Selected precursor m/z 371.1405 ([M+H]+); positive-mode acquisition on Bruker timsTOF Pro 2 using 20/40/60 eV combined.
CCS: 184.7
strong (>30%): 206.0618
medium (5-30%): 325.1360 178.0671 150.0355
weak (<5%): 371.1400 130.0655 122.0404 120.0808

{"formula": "C20H19FN2O4", "smiles": "O=C(NC(Cc1ccccc1)C(=O)O)c1cc(N2CCCC2=O)ccc1F"}
